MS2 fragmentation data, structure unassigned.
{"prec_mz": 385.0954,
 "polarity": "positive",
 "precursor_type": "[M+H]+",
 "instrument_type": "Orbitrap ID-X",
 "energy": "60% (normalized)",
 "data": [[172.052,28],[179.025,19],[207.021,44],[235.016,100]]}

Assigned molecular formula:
C20H17ClN2O4
Q: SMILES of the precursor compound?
COc1cc(Cl)cc2c1OC=CC(C(=O)Nc1ccc(NC(C)=O)cc1)=C2
